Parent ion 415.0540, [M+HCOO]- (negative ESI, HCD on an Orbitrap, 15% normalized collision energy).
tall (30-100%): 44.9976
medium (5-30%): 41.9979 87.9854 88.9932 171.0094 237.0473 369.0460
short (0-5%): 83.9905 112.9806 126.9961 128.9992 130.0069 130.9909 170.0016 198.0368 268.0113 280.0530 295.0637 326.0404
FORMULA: C17H14N4O2S2
FRAGMENTS: 41.9979 CNO-
SMILES: NC(=O)CSc1nnc(CN2c3ccccc3Sc3ccccc32)o1
